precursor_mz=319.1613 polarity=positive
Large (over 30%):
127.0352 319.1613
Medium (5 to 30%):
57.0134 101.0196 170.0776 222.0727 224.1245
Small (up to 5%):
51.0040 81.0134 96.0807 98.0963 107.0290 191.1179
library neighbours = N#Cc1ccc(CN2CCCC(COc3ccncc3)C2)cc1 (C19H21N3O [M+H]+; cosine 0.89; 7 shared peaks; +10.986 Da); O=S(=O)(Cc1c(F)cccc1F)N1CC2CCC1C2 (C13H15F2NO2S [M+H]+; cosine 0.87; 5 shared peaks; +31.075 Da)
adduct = [M+H]+
formula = C18H20F2N2O
fragments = 224.1245 C13H16F2N+; 170.0776 C9H10F2N+; 127.0352 C7H5F2+; 107.0290 C7H4F+; 98.0963 C6H12N+; 96.0807 C6H10N+
groups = tertiary amine, benzene ring, pyridine, piperidine, aryl fluoride
smiles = O(CC1CCCN(Cc2c(F)cccc2F)C1)c1ccncc1
instrument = Orbitrap ID-X, MSn scans merged into one pseudo-MS2
collision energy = merged NCE 20/40/45/60
